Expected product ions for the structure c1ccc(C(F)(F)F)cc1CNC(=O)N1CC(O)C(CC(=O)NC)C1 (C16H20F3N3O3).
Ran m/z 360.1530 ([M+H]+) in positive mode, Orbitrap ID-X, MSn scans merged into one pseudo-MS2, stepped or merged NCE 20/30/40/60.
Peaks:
mass/charge,rel. int.,Annotation
185.0922,1000,C8H13N2O3+
159.1128,918,C7H15N2O2+
68.0494,485,C4H6N+
58.0287,458,C2H4NO+
110.0600,231,C6H8NO+
82.0650,224,C5H8N+
128.0706,192,C6H10NO2+
141.1022,100,C7H13N2O+
80.0494,79,C5H6N+
74.0600,69,C3H8NO+
98.0600,65,C5H8NO+
111.0440,50,C6H7O2+
43.0178,50,C2H3O+
55.0542,46,C4H7+
67.0416,43,C4H5N+
42.0338,41,C2H4N+
